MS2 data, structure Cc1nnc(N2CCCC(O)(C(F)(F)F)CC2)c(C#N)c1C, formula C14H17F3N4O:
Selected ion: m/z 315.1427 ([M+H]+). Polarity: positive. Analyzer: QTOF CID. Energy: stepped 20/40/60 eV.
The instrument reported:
over 30%: 315.1432 [C14H18F3N4O+]
5 to 30%: 134.0715 [C7H8N3+] 149.0827 [C7H9N4+] 161.0829 175.0983 [C9H11N4+] 297.1323 [C14H16F3N4+]
up to 5%: 77.0386 91.0289 97.0450 109.0454 [C4H7F2O+] 127.0359 129.0510 [C7H7F2+] 133.0642 173.0829 187.0986 237.1135
Ion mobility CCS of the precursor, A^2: 165.3
